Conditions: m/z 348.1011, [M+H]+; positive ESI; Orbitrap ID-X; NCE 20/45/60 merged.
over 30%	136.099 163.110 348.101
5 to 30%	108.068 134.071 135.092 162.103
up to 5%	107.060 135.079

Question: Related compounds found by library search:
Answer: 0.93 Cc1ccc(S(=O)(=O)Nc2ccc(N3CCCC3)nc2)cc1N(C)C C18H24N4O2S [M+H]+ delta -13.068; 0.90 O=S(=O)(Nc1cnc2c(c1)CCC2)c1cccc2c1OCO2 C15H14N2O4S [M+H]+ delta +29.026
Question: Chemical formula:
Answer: C16H17N3O4S
Question: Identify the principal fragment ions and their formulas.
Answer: 163.110 C9H13N3+; 162.103 C9H12N3+; 136.099 C8H12N2+; 135.092 C8H11N2+; 134.071 C7H8N3+
Question: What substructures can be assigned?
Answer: sulfonamide; benzene ring; pyridine; pyrrolidine
Question: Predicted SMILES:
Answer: c1nc(N2CCCC2)ccc1NS(=O)(=O)c1cccc2c1OCO2
